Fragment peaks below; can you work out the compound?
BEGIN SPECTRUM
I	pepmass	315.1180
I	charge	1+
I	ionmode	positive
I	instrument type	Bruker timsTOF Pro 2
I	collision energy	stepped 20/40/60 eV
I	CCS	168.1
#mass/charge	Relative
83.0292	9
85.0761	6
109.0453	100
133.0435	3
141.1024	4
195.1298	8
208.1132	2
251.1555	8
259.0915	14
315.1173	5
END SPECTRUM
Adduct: [M+H]+
Neutral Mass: 314.1100
Formula: C14H19FN2O3S
Rdbe: 6
Smiles: CCC(=O)N1CCN(S(=O)(=O)Cc2cccc(F)c2)CC1
Name: 1-{4-[(3-fluorophenyl)methanesulfonyl]piperazin-1-yl}propan-1-one
